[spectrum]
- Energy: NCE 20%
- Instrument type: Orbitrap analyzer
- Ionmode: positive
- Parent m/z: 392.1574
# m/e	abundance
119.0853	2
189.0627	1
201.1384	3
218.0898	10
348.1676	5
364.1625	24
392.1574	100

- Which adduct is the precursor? [M+H]+
- Looking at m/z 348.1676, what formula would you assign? C19H21F3N3+
- Identify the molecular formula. C20H20F3N3O2
- What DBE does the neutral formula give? 11
- Structure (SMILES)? CCC(C(=O)N1CCN(c2ccnc(C(F)(F)F)c2)C(=O)C1)c1ccccc1
